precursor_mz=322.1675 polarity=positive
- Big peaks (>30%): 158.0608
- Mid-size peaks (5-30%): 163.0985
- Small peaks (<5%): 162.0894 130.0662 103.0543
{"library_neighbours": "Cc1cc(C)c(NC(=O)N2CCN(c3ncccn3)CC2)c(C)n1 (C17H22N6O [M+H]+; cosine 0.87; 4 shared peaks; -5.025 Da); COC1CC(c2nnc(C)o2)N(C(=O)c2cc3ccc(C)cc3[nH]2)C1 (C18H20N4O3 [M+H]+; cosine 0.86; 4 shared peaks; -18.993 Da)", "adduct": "[M+H]+", "candidate_formulas": "C16H24N3O2P (-1.2 ppm), C15H28FNOS2 (+1.8 ppm), C10H23F4N5S (-2.5 ppm), C18H19N5O (+3.9 ppm); 24 CHNOPSFCl formulas within 10 ppm", "formula": "C18H19N5O", "fragments": "163.0985 C8H11N4+, 158.0608 C10H8NO+, 130.0662 C9H8N+", "diagnostic_ions": "130.0662 = indolylmethyl (quinolinium)", "groups": "amide, benzene ring, indole", "smiles": "n1(C)cc(C(=O)N2CCc3nnc(NC)cc3C2)c2ccccc21", "name": "N-methyl-6-(1-methyl-1H-indole-3-carbonyl)-5H,6H,7H,8H-pyrido[4,3-c]pyridazin-3-amine", "instrument": "Bruker timsTOF Pro 2", "collision_energy": "40 eV", "ccs": "181.5"}
